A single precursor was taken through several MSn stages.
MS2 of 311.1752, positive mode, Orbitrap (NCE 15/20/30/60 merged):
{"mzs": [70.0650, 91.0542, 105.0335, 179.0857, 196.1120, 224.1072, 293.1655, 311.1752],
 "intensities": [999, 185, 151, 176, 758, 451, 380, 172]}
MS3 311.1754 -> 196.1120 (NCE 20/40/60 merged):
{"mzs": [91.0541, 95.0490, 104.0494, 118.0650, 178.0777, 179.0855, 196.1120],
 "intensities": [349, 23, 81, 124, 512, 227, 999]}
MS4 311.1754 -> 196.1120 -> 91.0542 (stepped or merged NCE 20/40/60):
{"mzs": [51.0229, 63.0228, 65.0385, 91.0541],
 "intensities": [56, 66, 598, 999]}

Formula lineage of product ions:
C19H23N2O2+ -(C5H9NO2)-> C14H14N+ -(C7H7N)-> C7H7+
- Determine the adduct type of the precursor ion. [M+H]+
- Elemental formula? C19H22N2O2
- Proposed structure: O=C(NC(c1ccccc1)C(O)c1ccccc1)C1CCCN1
